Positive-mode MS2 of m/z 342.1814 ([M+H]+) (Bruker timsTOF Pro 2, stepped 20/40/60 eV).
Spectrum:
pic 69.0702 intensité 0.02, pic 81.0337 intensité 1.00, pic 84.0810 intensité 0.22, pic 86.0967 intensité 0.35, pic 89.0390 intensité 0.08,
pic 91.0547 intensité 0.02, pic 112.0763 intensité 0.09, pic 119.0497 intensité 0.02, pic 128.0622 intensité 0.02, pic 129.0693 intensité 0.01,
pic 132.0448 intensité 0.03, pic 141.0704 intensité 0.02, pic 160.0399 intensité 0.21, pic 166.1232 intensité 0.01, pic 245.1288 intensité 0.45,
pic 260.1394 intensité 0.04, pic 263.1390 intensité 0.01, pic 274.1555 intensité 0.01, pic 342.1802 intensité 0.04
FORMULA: C19H23N3O3
SMILES: CC1CCN(C(=O)NCc2cccc(C(=O)NCc3ccco3)c2)C1
